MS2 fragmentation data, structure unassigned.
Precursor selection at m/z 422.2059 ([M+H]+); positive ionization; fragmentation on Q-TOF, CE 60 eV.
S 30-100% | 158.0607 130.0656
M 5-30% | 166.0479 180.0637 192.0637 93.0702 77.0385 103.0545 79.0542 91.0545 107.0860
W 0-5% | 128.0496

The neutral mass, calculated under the [M+H]+ assumption, is 422.2059 - 1.0073 = 421.1986 Da.
111 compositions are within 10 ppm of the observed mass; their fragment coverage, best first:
C17H24FN9O3 0.0 ppm, 100%
C15H26F3N9S +0.5 ppm, 100%
C18H28N7O3P -1.2 ppm, 100%
C22H26F3N3O2 +2.2 ppm, 100%
C20H23N9O2 +2.7 ppm, 100%
Fragments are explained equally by C22H26F3N3O2 and C20H23N9O2; identified formula C22H26F3N3O2 (+2.2 ppm, RDBE 10).
Taking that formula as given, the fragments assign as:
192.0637 C8H9F3NO+, loss of C14H18N2O
180.0637 C7H9F3NO+, loss of C15H18N2O
166.0479 C6H7F3NO+, loss of C16H20N2O
130.0656 C9H8N+, loss of C13H19F3N2O2
107.0860 C8H11+, loss of C14H16F3N3O2
93.0702 C7H9+, loss of C15H18F3N3O2
91.0545 C7H7+, loss of C15H20F3N3O2
79.0542 C6H7+, loss of C16H20F3N3O2
77.0385 C6H5+, loss of C16H22F3N3O2; phenyl
Explained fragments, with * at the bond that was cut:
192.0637 *C(*)C1CCCN(C(=O)C(F)(F)F)C1
180.0637 *C1CCCN(C(=O)C(F)(F)F)C1
166.0479 *CCCN(C*)C(=O)C(F)(F)F
130.0656 *c1ccc2c(ccn2C)c1
Hit: 2,2,2-trifluoro-1-[1'-(1-methyl-1H-indole-5-carbonyl)-[3,4'-bipiperidin]-1-yl]ethan-1-one, C22H26F3N3O2, Cn1ccc2cc(C(=O)N3CCC(C4CCCN(C(=O)C(F)(F)F)C4)CC3)ccc21
